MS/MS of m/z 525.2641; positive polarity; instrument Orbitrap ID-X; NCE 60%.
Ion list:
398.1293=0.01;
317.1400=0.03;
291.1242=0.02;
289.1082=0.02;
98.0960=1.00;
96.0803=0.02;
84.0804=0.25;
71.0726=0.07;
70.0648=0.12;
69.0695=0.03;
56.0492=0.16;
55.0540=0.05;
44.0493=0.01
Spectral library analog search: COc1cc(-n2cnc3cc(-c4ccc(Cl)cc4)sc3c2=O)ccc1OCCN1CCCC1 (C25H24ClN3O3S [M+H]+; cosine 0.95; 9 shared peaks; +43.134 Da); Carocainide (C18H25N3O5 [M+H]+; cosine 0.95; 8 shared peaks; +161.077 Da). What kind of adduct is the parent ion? [M+H]+. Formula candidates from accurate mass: C27H36N6O3S (-0.3 ppm), C17H40ClF2N8O4P (+0.3 ppm), C24H42FO9P (+3.4 ppm), C19H35ClF2N10O3 (+3.4 ppm), C23H44ClF3O5S (+3.5 ppm); 147 CHNOPSFCl formulas within 5 ppm. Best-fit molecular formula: C27H36N6O3S. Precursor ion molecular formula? C27H37N6O3S+. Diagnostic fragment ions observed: 70.0648 = pyrrolinium (proline/pyrrolidine immonium). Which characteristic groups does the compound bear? tertiary amine, aniline nitrogen, sulfonamide, benzene ring, pyrrolidine, pyrimidine. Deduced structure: c1(S(=O)(=O)NC(C)(C)C)cccc(Nc2nc(Nc3ccc(OCCN4CCCC4)cc3)ncc2C)c1. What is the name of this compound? Fedratinib.
